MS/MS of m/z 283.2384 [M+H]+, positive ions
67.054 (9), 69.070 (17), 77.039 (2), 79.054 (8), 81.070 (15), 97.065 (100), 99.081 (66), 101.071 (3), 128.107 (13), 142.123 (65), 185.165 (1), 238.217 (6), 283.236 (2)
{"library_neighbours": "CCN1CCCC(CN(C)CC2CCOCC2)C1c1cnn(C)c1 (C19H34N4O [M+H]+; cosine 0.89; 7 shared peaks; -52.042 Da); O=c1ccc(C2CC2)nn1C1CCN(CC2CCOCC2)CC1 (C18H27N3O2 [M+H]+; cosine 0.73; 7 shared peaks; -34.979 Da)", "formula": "C16H30N2O2", "smiles": "C1COCCC1CN(CCC1CCCCC1)CC(N)=O", "instrument": "Bruker timsTOF Pro 2", "collision_energy": "40 eV", "ccs": "175.5"}
